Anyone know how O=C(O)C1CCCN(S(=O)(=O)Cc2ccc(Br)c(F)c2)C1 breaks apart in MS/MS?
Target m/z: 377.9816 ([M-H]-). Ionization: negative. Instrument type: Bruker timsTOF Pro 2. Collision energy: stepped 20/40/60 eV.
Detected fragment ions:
- 63.9620 (I=5) O2S-
- 78.9191 (I=7) Br-
- 128.0719 (I=11) C6H10NO2-
- 147.0366 (I=3) C5H9NO2S-
- 172.9412 (I=4) C6H3BrF-
- 265.9289 (I=3) C7H6BrFNO2S-
- 298.0245 (I=9)
- 314.0196 (I=4)
- 333.9913 (I=77) C12H14BrFNO2S-
- 377.9810 (I=100) C13H14BrFNO4S-
